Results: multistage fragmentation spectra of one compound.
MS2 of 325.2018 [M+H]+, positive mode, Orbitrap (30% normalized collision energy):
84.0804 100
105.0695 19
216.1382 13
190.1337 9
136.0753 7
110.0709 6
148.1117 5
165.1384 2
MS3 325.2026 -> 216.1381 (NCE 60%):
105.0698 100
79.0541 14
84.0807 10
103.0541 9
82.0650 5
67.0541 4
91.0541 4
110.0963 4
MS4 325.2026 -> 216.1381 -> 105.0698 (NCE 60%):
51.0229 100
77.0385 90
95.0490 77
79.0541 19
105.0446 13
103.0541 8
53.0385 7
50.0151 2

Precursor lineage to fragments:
C19H25N4O+ -(C5H7N3)-> C14H18NO+ -(C6H9NO)-> C8H9+
Formula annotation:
C19H24N4O
Compound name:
(2R)-1-[(3RS,4RS)-3-methyl-4-[4-(prop-1-en-1-yl)-1H-1,2,3-triazol-1-yl]pyrrolidin-1-yl]-2-phenylpropan-1-one
Propose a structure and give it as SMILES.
C1C(n2cc(C=CC)nn2)C(C)CN1C(=O)C(C)c1ccccc1
